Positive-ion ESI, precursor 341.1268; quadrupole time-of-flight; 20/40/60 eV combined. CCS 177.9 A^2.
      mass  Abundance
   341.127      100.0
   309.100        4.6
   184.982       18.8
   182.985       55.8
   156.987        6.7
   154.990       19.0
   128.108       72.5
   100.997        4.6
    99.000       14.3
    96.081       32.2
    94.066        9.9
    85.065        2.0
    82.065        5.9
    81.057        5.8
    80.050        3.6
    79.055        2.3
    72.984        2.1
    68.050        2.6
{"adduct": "[M+H]+", "formula": "C16H21ClN2O4", "smiles": "c1c(C(=O)N(C)CC2CC(OC)CN2C)cc(Cl)c2c1OCO2"}
